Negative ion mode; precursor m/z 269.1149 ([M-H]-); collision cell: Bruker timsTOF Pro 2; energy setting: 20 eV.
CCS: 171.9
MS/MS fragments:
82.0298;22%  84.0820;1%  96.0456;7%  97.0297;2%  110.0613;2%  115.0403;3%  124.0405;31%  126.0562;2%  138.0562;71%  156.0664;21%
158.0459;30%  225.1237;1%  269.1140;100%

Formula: C12H18N2O5
Smiles: COCCC(NC(=O)c1cc(C(C)C)no1)C(=O)O
